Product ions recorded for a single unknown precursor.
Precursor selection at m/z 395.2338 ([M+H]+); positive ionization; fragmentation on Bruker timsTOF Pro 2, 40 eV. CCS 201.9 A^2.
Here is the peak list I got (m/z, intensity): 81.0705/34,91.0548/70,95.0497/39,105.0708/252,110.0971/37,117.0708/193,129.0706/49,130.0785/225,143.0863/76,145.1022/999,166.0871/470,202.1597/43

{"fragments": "166.0871 C9H12NO2+; 145.1022 C11H13+; 105.0708 C8H9+", "formula": "C24H30N2O3", "rdbe": "11", "smiles": "Cc1ccccc1C1CC(N(C(=O)CN2C(=O)C3CCCCC3C2=O)C2CC2)C1"}
